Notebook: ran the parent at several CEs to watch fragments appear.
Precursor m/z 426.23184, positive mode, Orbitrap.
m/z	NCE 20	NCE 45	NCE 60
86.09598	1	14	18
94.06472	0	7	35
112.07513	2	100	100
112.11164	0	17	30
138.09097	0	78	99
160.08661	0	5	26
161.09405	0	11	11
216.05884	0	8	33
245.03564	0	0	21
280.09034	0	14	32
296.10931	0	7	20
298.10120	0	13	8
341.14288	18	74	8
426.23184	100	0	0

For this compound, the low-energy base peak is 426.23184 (C23H32N5OS+) and the high-energy base peak is 112.07513 (C6H10NO+).
- Ion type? [M+H]+
- Fragmentation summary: 341.14288 C18H21N4OS+, 280.09034 C16H14N3S+, 216.05884 C11H10N3S+, 161.09405 C9H11N3+, 160.08661 C9H10N3+, 138.09097 C8H12NO+, 112.11164 C7H14N+, 112.07513 C6H10NO+
- Provide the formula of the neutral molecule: C23H31N5OS
- Give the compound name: 1-[3-(PHENYLSULFANYL)PYRAZIN-2-YL]-N-[2-(PIPERIDIN-1-YL)ETHYL]PIPERIDINE-4-CARBOXAMIDE
- Candidate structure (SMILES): O=C(NCCN1CCCCC1)C1CCN(c2nccnc2Sc2ccccc2)CC1
